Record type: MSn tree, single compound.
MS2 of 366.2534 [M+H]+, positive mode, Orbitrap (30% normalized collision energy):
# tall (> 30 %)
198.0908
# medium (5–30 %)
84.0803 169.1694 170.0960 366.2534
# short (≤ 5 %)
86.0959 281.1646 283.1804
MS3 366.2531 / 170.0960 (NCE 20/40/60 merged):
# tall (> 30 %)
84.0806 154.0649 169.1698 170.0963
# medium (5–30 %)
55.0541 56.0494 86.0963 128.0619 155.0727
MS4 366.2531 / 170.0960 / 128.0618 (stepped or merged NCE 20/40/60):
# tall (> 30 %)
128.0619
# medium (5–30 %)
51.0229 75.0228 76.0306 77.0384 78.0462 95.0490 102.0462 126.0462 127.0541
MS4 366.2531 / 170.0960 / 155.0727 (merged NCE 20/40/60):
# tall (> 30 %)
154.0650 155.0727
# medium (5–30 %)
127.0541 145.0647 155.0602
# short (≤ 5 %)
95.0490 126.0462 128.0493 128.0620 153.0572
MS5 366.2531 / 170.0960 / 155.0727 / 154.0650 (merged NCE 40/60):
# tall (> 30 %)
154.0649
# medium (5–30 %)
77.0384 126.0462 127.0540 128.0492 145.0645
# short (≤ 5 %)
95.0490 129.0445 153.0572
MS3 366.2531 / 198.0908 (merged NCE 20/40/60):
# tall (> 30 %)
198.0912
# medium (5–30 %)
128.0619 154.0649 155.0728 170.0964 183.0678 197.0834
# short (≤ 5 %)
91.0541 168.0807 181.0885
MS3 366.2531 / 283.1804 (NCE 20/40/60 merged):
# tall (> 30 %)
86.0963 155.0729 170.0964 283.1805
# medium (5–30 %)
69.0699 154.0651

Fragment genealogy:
C23H32N3O+, minus C11H20N2O gives C12H12N+, minus C2H4N gives C10H8+
C23H32N3O+, minus C11H20N2O gives C12H12N+, minus CH3 gives C11H9N+, minus H gives C11H8N+
C23H32N3O+, minus C10H20N2 gives C13H12NO+
C23H32N3O+, minus C5H9N gives C18H23N2O+
Top-ranked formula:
C23H31N3O
Can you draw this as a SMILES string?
Cc1ccc(-n2cccc2CC(=O)N2CCC(N3CCCCC3)CC2)cc1
Known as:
1-{[1,4'-BIPIPERIDIN]-1'-YL}-2-[1-(4-METHYLPHENYL)-1H-PYRROL-2-YL]ETHAN-1-ONE
